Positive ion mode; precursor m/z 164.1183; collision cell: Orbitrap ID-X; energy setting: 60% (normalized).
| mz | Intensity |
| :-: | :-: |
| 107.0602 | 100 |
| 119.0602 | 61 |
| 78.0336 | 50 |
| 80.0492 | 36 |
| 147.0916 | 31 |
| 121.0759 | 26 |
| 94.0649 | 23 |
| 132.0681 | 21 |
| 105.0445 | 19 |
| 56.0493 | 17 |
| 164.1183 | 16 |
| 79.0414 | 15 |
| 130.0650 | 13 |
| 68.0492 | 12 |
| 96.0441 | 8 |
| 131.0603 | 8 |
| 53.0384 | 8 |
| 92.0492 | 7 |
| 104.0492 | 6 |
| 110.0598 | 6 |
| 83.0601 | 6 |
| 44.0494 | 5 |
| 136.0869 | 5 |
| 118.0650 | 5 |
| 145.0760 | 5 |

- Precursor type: [M+H]+
- Which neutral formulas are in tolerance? C9H13N3 (+0.5 ppm)
- Elemental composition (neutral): C9H13N3
- What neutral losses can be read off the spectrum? H3N (ammonia) to 147.0916
- What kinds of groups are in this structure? primary amine, pyridine, pyrrolidine
- Translate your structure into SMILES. NC1CCN(c2cccnc2)C1
